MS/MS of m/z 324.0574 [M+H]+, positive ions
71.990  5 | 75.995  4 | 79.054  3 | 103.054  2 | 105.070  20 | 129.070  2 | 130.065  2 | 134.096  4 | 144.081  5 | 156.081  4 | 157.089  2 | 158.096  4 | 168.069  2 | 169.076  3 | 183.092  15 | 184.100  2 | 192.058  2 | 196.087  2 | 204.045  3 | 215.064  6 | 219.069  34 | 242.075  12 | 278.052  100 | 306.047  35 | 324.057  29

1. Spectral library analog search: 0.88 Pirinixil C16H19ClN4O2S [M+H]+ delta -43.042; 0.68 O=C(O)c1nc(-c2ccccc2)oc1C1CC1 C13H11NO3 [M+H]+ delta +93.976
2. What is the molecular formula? C14H14ClN3O2S
3. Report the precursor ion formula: C14H15ClN3O2S+
4. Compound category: Aryl thioethers
5. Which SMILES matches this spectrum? OC(=O)CSc1nc(Cl)cc(Nc2cccc(C)c2C)n1
6. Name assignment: Pirinixic acid
7. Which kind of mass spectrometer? Orbitrap ID-X
8. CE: merged NCE 20/30/60
